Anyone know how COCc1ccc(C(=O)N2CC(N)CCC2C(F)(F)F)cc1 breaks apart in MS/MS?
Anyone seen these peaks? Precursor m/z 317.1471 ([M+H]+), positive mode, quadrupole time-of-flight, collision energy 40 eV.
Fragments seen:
(89.039 39%) (91.054 2%) (121.065 6%) (149.060 100%) (152.069 11%)
Collision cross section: 172.9
